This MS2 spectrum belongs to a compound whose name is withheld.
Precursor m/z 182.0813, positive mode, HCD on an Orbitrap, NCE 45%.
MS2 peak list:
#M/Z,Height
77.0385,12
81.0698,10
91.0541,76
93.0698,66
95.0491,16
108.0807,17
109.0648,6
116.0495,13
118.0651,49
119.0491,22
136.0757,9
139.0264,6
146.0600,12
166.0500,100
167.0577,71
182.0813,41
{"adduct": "[M+H]+", "precursor_ion": "C9H12NO3+", "neutral_losses": "CH3 (a methyl radical) to 167.0577; H4O2 (two waters) to 146.0600; CH2O2 (formic acid (or H2O + CO)) to 136.0757", "formula": "C9H11NO3", "groups": "carboxylic acid; pyridine", "smiles": "CC(C)c1cc(C(=O)O)cc(=O)[nH]1"}
